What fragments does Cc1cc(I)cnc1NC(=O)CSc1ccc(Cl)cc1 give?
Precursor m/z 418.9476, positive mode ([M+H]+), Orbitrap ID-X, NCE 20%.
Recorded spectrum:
strong (>30%): 234.9726 274.9676 418.9471
medium (5-30%): 156.9872 400.9368
